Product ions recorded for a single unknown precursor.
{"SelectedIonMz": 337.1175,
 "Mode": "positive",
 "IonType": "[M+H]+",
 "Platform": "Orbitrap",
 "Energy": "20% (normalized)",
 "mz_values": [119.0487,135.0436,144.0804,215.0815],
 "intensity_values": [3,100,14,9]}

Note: [M+H]+ assumed; M = 337.1175 - 1.0073 = 336.1102 Da.
39 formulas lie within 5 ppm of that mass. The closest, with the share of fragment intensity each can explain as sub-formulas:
C14H17ClN6O2 +0.2 ppm, 100%
C13H17N6O3P +0.7 ppm, 100%
C9H14F2N8O4 -1.1 ppm, 100%
C19H16N2O4 -2.3 ppm, 100%
Result: C19H16N2O4 (-2.3 ppm, RDBE 13). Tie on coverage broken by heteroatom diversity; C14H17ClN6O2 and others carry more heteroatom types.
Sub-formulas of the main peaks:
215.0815 C12H11N2O2+, loss of C7H6O2
144.0804 C10H10N+, loss of C9H7NO4
135.0436 C8H7O2+, loss of C11H10N2O2; methylenedioxybenzyl or methoxybenzoyl
What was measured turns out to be Cc1ccc(-c2cc(C(=O)NCc3ccc4c(c3)OCO4)no2)cc1, i.e. C19H16N2O4.
